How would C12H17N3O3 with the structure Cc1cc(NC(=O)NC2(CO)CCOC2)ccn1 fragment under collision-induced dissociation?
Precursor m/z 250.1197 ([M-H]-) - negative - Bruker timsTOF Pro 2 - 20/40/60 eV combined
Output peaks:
s, above 30% of base peak	107.060 [C6H7N2-], 142.050 [C6H8NO3-]
m, 5-30%	67.029 [C3H3N2-]
Ion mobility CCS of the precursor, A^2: 160.2
